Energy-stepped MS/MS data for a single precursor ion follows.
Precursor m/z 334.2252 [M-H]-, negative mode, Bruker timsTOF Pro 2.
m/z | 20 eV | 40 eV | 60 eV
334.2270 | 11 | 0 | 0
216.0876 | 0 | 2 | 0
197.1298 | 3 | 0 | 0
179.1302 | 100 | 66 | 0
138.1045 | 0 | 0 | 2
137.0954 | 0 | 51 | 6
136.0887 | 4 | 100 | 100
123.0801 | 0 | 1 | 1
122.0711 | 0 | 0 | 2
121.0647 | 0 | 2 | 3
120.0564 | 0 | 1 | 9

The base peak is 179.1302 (C9H15N4-) when the collision energy is low and 136.0887 (C7H10N3-) when it is high.
Q: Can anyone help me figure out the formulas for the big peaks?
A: 179.1302 C9H15N4-, 136.0887 C7H10N3-
Q: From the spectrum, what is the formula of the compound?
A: C17H29N5O2
Q: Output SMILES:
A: n12c(C(C)C)nnc1C(C)N(C(=O)NCC1CCOC(C)C1)CC2
